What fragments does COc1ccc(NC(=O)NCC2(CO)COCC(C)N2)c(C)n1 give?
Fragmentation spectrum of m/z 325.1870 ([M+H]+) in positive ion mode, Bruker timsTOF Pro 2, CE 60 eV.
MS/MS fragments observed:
- s, over 30%: 114.0925 [C6H12NO+], 122.0480 [C6H6N2O+], 124.0637 [C6H8N2O+], 126.0922 [C7H12NO+], 137.0714 [C7H9N2O+], 150.0426 [C7H6N2O2+], 165.0666 [C8H9N2O2+]
- m, 5 to 30%: 86.0604 [C4H8NO+], 96.0814 [C6H10N+], 105.0450 [C6H5N2+], 133.0406 [C7H5N2O+], 139.0879 [C7H11N2O+]
